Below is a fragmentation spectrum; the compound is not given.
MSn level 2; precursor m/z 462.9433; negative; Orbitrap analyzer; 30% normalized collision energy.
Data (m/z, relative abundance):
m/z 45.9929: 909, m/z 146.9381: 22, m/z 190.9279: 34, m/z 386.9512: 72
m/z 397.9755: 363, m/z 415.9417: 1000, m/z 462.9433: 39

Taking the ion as [M-H]-, the neutral mass is 462.9433 + 1.0073 = 463.9506 Da.
Taking C13H4Cl2F6N4O4 from the 163 candidates at 5 ppm (-1.7 ppm error, RDBE 10).
Here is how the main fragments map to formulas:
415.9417 C13H2Cl2F6N3O2-, loss of HNO2
397.9755 C13H3ClF6N3O3-, loss of ClNO
45.9929 NO2-, loss of C13H3Cl2F6N3O2
So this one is Fluazinam, C13H4Cl2F6N4O4, with SMILES O=[N+]([O-])c1cc(C(F)(F)F)c(Cl)c([N+](=O)[O-])c1Nc1ncc(C(F)(F)F)cc1Cl.
Compound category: Benzenoids > Benzene and substituted derivatives > Trifluoromethylbenzenes
